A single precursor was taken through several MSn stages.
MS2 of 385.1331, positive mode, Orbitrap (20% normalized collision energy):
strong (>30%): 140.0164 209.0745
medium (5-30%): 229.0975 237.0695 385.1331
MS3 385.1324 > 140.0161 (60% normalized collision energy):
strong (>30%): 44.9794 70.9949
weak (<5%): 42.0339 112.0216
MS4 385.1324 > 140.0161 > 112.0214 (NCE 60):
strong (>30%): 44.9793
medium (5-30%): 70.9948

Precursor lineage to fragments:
C19H21N4O3S+ -(C13H15N3O2)-> C6H6NOS+ -(CO)-> C5H6NS+
What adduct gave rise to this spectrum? [M+H]+
Elemental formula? C19H20N4O3S
SMILES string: COc1ccc(-c2noc(C3CCCN3C(=O)c3sc(C)nc3C)n2)cc1
Name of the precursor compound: 5-[1-(2,4-DIMETHYL-1,3-THIAZOLE-5-CARBONYL)PYRROLIDIN-2-YL]-3-(4-METHOXYPHENYL)-1,2,4-OXADIAZOLE
